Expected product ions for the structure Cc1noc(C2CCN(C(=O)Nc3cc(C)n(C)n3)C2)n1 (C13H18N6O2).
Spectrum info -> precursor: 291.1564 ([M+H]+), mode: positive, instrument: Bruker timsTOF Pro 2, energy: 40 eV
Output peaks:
strong (>30%): 138.0667 [C6H8N3O+]
medium (5-30%): 98.0608 [C5H8NO+] 110.0720 [C5H8N3+] 125.0715 [C6H9N2O+] 154.0985 [C7H12N3O+]
weak (<5%): 69.0344 [C4H5O+] 69.0455 [C3H5N2+] 70.0661 [C4H8N+] 83.0248 [C3H3N2O+] 97.0768 [C5H9N2+] 180.0775 [C8H10N3O2+]
Collision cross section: 172.7
